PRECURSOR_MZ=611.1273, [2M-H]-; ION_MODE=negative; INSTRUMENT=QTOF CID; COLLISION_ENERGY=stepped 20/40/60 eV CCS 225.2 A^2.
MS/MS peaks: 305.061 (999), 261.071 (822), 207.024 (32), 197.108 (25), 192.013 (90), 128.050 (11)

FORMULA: C14H14N2O4S
SMILES: O=C(O)C1CCN(S(=O)(=O)c2cccc3cnccc23)C1
NAME: 1-(isoquinoline-5-sulfonyl)pyrrolidine-3-carboxylic acid
